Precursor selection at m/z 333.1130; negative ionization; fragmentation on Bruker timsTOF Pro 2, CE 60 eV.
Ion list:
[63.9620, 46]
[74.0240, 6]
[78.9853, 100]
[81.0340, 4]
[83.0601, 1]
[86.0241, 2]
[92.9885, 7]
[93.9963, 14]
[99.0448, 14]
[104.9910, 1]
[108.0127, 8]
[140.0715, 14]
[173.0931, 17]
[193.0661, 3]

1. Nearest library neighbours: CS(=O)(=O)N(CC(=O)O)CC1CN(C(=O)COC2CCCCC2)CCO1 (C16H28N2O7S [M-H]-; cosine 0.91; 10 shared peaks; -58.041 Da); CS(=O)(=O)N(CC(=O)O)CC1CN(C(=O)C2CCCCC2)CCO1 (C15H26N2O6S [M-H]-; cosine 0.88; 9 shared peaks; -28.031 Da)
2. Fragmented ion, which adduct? [M-H]-
3. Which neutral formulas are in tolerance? C13H22N2O6S (+1.3 ppm), C16H27ClOS2 (+3.3 ppm), C12H17F3N6S (+4.6 ppm), C22H14N4 (-4.7 ppm); 75 CHNOPSFCl formulas within 10 ppm
4. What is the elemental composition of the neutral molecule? C13H22N2O6S
5. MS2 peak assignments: 173.0931 C7H13N2O3-, 78.9853 CH3O2S-, 63.9620 O2S-
6. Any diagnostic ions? 74.0240 = glycinate
7. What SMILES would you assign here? C1(CN(CC(=O)O)S(C)(=O)=O)CN(C(=O)CC2CC2)CCO1
